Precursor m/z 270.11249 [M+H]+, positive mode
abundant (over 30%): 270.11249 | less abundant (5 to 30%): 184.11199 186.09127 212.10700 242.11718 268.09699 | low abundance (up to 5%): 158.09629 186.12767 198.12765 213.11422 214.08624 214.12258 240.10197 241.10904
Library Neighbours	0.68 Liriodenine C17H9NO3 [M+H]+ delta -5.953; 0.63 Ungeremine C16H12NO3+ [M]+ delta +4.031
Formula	C16H15NO3
Class	Phenylpropanoids and polyketides > Coumarins and derivatives
Smiles	O=Cc1cc2cc3c4c(c2oc1=O)CCCN4CCC3
Instrument	Orbitrap ID-X
Collision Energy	merged NCE 20/60
